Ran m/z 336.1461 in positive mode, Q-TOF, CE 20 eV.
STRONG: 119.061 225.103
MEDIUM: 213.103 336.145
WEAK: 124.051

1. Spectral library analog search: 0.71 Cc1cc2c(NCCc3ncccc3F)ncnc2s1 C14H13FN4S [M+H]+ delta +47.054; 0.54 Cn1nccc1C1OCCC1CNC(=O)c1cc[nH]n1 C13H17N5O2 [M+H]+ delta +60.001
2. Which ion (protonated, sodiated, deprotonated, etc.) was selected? [M+H]+
3. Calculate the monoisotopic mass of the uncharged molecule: 335.1382
4. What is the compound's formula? C18H17N5O2
5. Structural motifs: amide; benzene ring; pyridine; pyrazole
6. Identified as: N-methyl-N-(4-{[(1H-pyrazol-3-yl)formamido]methyl}phenyl)pyridine-4-carboxamide
7. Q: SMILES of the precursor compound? CN(C(=O)c1ccncc1)c1ccc(CNC(=O)c2cc[nH]n2)cc1
